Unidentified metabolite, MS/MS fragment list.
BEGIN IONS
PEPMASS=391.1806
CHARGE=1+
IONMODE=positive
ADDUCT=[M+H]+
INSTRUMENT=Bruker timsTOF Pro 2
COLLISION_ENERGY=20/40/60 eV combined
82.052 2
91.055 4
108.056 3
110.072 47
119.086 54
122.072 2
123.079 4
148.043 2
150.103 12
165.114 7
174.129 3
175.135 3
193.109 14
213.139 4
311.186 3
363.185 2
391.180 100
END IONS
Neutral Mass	390.1726
Diagnostic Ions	91.055 = benzyl/tropylium
Formula	C19H26N4O3S
Smiles	c1c(C)cc(C)cc1CN(C1CCCN(c2ccnn2C)C1=O)S(C)(=O)=O
